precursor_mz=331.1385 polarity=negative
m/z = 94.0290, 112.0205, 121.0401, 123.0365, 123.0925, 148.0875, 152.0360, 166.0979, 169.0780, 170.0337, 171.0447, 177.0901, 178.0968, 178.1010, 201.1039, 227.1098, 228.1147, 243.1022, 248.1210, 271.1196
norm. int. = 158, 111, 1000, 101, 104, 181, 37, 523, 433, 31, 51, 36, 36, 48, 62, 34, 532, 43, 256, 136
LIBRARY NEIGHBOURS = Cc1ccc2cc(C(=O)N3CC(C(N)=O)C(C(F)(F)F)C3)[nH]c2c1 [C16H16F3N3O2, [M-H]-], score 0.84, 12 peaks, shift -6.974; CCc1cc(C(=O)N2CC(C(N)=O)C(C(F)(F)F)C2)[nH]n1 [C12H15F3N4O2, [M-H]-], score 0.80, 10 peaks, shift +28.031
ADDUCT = [M-H]-
NEUTRAL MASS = 332.1460
FORMULA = C14H19F3N4O2
FRAGMENTS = 271.1196 C14H15N4O2-, 228.1147 C13H14N3O-, 166.0979 C8H12N3O-, 148.0875 C8H10N3-, 123.0925 C7H11N2-, 121.0401 C6H5N2O-, 112.0205 C5H3FNO-, 94.0290 C5H4NO-
GROUPS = amide; pyrrolidine; pyrazole; trifluoromethyl
SMILES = CC(C)(C)c1cc(C(=O)N2CC(C(N)=O)C(C(F)(F)F)C2)[nH]n1
INSTRUMENT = Bruker timsTOF Pro 2
COLLISION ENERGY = 40 eV
CCS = 175.1
